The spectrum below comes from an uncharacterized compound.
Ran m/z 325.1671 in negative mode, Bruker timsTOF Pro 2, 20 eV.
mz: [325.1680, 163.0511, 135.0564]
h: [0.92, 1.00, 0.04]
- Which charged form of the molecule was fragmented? [M-H]-
- What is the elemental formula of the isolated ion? C18H21N4O2-
- What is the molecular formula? C18H22N4O2
- Detected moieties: amide, aniline nitrogen, benzene ring, piperazine, pyrimidine
- Structure, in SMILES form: Cc1nc(C)c(CC(=O)N2CCN(c3ccccc3)CC2)c(=O)[nH]1
